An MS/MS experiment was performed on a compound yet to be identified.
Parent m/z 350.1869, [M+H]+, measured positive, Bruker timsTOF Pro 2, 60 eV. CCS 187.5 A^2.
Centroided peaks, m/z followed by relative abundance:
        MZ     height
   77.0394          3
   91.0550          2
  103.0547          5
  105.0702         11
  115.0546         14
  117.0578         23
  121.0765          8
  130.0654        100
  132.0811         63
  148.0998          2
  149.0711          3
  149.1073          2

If [M+H]+ is correct, the neutral compound is 350.1869 - 1.0073 = 349.1796 Da.
41 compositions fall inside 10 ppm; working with C21H23N3O2 (+1.7 ppm; RDBE 12).
Which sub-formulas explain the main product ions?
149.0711 C8H9N2O+, loss of C13H15NO
132.0811 C9H10N+, loss of C12H14N2O2
130.0654 C9H8N+, loss of C12H16N2O2
121.0765 C7H9N2+, loss of C14H15NO2
117.0578 C8H7N+, loss of C13H17N2O2
115.0546 C9H7+, loss of C12H17N3O2
105.0702 C8H9+, loss of C13H15N3O2
103.0547 C8H7+, loss of C13H17N3O2
Spectrum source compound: CC(=O)N1CCCc2cc(NC(=O)C3Cc4ccccc4CN3)ccc21, C21H23N3O2.
